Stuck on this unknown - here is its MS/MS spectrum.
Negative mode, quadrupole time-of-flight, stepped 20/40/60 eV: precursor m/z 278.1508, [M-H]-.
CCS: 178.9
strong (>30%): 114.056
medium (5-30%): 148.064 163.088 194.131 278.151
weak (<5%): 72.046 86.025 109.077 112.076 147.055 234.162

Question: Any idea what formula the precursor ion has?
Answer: C14H20N3O3-
Question: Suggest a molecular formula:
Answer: C14H21N3O3
Question: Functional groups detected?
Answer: carboxylic acid, amide, pyrazole
Question: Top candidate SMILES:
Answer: Cc1nn(C)c(C)c1CCC(=O)N(CC(=O)O)C1CC1
